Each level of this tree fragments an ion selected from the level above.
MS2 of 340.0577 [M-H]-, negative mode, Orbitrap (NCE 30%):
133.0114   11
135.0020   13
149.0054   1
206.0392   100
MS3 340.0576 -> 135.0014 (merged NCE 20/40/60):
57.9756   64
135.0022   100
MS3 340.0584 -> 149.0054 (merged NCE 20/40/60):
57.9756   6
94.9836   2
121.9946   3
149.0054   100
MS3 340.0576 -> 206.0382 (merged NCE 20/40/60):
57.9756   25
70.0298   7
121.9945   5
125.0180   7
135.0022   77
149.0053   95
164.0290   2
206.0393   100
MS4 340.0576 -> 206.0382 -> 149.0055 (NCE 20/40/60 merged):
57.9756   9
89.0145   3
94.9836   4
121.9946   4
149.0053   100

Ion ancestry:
C17H14N3OS2- -(C11H11NOS)-> C6H3N2S-
C17H14N3OS2- -(C11H11OS)-> C6H3N3S-
C17H14N3OS2- -(C8H6S)-> C9H8N3OS- -(C3H5O)-> C6H3N3S-
Question: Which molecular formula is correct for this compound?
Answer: C17H15N3OS2
Question: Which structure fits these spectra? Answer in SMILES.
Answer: c12ccncc1nc(NCC(C)(O)c1cc3ccccc3s1)s2
